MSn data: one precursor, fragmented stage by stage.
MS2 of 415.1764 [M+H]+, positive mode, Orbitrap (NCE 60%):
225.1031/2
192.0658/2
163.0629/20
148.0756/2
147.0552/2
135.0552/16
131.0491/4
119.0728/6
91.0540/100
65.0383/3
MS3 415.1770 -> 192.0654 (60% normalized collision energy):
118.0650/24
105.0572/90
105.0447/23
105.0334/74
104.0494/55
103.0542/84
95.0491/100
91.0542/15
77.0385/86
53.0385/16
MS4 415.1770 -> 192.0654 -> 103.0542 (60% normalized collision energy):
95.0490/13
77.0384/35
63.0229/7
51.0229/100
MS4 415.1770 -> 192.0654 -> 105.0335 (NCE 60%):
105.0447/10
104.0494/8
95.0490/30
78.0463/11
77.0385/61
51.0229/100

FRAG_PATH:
C24H23N4O3+ -(C14H13N3)-> C10H10NO3+ -(C2H3NO3)-> C8H7+
C24H23N4O3+ -(C14H13N3)-> C10H10NO3+ -(C3H5NO2)-> C7H5O+
Question: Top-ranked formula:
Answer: C24H22N4O3
Question: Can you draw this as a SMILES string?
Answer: CC(NC(=O)OCc1ccccc1)c1ccc(C(=O)Nc2ccnc3[nH]ccc23)cc1
